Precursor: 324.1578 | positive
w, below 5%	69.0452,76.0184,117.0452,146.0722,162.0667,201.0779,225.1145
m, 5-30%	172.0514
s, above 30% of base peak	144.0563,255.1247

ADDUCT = [M+H]+
NEUTRAL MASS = 323.1495
CANDIDATE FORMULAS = C16H17N7O (+3.3 ppm), C8H18F5N7O (+3.8 ppm), C12H22FN3O6 (+3.9 ppm), C12H22F5NO3 (-4.5 ppm), C13H27ClN3O2P (-7.5 ppm); 34 CHNOPSFCl formulas within 10 ppm
FORMULA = C16H17N7O
SMILES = O=C(c1cc(-n2cccn2)ccn1)N1CCCC1Cn1ccnn1
INSTRUMENT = Bruker timsTOF Pro 2
COLLISION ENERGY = 40 eV
CCS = 171.4
